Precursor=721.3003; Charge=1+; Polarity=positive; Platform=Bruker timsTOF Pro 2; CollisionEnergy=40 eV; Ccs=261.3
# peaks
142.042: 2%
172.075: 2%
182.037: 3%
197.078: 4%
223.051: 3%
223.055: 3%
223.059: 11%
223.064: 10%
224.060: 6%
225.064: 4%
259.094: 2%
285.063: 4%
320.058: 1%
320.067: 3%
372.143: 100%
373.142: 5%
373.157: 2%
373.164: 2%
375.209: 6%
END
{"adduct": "[2M+Na]+", "neutral_mass": "349.1539", "formula": "C19H19N5O2", "precursor_ion": "C38H38N10NaO4+", "fragments": "372.143 C19H19N5NaO2+; 223.059 C10H8N4NaO+", "smiles": "c1cnn(Cc2ccccn2)c1NC(=O)NC1c2ccccc2CC1O", "name": "3-[(1S,2R)-2-hydroxy-2,3-dihydro-1H-inden-1-yl]-1-{1-[(pyridin-2-yl)methyl]-1H-pyrazol-5-yl}urea"}
